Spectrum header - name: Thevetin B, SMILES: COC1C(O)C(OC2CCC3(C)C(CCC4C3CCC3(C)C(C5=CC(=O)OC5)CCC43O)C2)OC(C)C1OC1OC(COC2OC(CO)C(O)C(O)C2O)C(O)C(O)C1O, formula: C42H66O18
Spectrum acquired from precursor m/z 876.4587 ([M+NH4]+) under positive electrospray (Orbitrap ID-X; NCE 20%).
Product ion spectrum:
│ mz │ Height │
│ 77.059 │ 19 │
│ 85.028 │ 100 │
│ 99.044 │ 24 │
│ 111.044 │ 30 │
│ 117.054 │ 17 │
│ 129.054 │ 73 │
│ 143.070 │ 16 │
│ 145.049 │ 32 │
│ 161.081 │ 19 │
│ 163.060 │ 17 │
│ 255.086 │ 19 │
│ 273.097 │ 27 │
│ 323.134 │ 32 │
│ 339.232 │ 28 │
│ 357.243 │ 21 │
│ 375.253 │ 93 │
